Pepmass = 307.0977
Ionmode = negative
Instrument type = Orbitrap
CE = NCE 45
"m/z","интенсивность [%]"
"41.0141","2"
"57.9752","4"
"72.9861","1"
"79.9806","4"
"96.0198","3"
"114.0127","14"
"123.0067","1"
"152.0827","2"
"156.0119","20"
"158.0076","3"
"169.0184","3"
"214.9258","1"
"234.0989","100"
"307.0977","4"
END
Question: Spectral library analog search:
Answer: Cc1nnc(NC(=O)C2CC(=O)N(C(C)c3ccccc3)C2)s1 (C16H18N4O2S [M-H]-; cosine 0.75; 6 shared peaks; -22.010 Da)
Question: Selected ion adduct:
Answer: [M-H]-
Question: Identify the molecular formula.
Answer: C12H16N6O2S
Question: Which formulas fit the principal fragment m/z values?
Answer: 114.0127 C3H4N3S-
Question: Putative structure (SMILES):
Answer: Cc1nnc(NC(=O)Cn2nc3n(c2=O)CCCCC3)s1
